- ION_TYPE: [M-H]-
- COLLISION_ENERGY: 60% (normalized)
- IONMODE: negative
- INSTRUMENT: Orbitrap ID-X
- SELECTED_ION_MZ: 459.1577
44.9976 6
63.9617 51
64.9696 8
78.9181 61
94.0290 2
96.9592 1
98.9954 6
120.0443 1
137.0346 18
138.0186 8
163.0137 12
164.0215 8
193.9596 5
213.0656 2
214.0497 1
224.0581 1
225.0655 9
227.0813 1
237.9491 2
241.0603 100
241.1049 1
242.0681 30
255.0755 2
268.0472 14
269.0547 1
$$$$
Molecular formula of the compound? C23H28N2O6S
Annotated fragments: 64.9696 HO2S-; 63.9617 O2S-
Propose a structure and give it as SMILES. CCOc1cc(NC(=O)c2ccccc2)c(OCC)cc1NC(=O)CC1CCS(=O)(=O)C1
